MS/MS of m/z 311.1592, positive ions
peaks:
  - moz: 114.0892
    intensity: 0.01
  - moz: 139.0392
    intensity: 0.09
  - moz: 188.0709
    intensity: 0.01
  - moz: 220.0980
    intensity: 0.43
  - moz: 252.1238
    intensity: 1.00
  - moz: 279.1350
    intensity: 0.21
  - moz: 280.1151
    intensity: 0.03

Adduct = [M+H]+
Neutral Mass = 310.1529
Candidate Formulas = C15H22N2O5 (-3.1 ppm), C15H28ClFOS (-4.6 ppm), C12H23FN2O6 (-6.7 ppm), C10H22N4O7 (+9.9 ppm), C21H23Cl (+10.0 ppm); 31 CHNOPSFCl formulas within 10 ppm
Formula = C15H22N2O5
Fragments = 279.1350 C14H19N2O4+, 252.1238 C13H18NO4+, 220.0980 C12H14NO3+
Smiles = CNC(=O)C1(COC)CCCN1C(=O)c1ccc(COC)o1
Instrument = Bruker timsTOF Pro 2
Collision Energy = 20 eV
Ccs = 170.5
